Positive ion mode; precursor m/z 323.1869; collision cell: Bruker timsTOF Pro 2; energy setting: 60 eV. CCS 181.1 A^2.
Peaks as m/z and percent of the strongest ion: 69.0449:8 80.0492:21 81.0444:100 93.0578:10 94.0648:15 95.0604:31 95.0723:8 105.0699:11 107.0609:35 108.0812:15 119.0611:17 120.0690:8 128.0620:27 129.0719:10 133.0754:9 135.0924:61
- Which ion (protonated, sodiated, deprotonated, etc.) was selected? [M+H]+
- Molecular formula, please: C19H22N4O
- Putative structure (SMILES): O=C(NC1C2Cc3ccccc3C21)N1CCC(c2ccn[nH]2)CC1
